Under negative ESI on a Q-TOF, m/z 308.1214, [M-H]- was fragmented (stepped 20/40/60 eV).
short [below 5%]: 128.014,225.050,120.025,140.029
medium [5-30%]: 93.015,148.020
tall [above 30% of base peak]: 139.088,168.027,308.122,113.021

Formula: C15H17F2N3O2
Rdbe: 8
Groups: lactam, urea, benzene ring, aryl fluoride
Smiles: O=C1CN(C(=O)NCc2cc(F)ccc2F)CN1CC1CC1
